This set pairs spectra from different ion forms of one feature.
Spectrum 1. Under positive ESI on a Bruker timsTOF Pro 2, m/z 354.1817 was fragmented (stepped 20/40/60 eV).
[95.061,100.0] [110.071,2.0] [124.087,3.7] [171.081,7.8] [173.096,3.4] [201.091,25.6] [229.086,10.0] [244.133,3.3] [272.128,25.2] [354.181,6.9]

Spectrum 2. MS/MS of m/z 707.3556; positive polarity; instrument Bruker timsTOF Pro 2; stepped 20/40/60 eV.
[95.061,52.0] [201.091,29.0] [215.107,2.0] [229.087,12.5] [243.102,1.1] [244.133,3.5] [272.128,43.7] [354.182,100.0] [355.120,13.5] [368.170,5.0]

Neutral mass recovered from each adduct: 353.1744 from 354.1817 as [M+H]+; 353.1742 from 707.3556 as [2M+H]+.
Formula	C20H23N3O3
Fragments	from the [M+H]+ precursor, 272.128 C16H18NO3+, 229.086 C14H13O3+, 201.091 C13H13O2+, 171.081 C12H11O+, 95.061 C5H7N2+
Smiles	c1cc2oc3c(c2cc1OCC(=O)N(C)Cc1cnn(C)c1)CCCC3
